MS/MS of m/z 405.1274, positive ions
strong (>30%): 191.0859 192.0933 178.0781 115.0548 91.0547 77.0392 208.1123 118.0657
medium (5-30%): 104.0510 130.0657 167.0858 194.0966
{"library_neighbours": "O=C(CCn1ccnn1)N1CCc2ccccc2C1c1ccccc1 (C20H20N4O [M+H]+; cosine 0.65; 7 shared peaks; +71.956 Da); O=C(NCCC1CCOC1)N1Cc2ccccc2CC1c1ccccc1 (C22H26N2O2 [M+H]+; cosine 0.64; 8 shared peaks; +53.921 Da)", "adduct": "[M+H]+", "candidate_formulas": "C23H20N2O3S (+1.6 ppm), C21H22F2N2S2 (+2.2 ppm), C14H27Cl2FN4O2S (-3.6 ppm), C17H21N6O2PS (+4.2 ppm), C16H27ClF2O5S (-8.6 ppm); 189 CHNOPSFCl formulas within 10 ppm", "formula": "C23H20N2O3S", "diagnostic_ions": "91.0547 = benzyl/tropylium; 77.0392 = phenyl", "smiles": "c1ccc2c(c1)C(c1ccccc1)N(S(=O)(=O)Cc1noc3ccccc13)CC2", "instrument": "Bruker timsTOF Pro 2", "collision_energy": "60 eV", "ccs": "189.3"}
